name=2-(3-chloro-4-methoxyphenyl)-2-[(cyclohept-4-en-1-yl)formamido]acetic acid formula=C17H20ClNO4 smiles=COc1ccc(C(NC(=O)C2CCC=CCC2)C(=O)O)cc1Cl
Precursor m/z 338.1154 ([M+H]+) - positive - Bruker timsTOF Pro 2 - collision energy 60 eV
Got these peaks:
strong (>30%): 67.055 95.086 108.057 143.026 149.024
medium (5-30%): 77.040 79.055 80.063 93.071 128.003 164.047 171.019
CCS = 182.1
